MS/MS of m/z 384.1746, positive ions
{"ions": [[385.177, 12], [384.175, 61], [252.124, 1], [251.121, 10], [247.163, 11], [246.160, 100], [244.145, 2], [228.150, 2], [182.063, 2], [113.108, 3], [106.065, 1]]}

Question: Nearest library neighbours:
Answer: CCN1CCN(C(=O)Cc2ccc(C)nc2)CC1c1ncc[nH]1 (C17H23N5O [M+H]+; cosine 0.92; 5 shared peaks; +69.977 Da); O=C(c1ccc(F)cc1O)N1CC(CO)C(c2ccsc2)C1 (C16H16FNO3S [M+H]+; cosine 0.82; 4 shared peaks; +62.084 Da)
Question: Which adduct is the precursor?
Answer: [M+H]+
Question: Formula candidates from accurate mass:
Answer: C21H25N3O2S (+1.5 ppm), C14H28ClFN5O2P (+5.2 ppm), C15H25ClF3N5O (-6.9 ppm); 80 CHNOPSFCl formulas within 10 ppm
Question: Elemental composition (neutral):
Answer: C21H25N3O2S
Question: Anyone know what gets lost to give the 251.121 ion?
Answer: C8H7NO
Question: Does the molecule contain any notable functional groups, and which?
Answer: amide, lactam, tertiary amine, benzene ring, piperazine, thiophene
Question: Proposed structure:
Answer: c1(CCC(=O)N2CCN(C3CCN(c4ccccc4)C3=O)CC2)ccsc1
Question: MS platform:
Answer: Bruker timsTOF Pro 2
Question: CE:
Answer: 20 eV
Question: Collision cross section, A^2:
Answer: 192.4
